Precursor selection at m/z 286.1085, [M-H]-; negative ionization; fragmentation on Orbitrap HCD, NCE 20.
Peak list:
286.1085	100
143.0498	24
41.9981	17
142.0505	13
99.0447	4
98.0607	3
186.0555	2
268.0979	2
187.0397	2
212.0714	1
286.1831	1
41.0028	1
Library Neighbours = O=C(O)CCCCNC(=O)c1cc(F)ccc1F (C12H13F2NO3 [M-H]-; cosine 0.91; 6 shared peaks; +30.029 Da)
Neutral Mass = 287.1158
Formula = C16H17NO4
Smiles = N(CCCCC(=O)O)C(=O)c1occc1-c1ccccc1
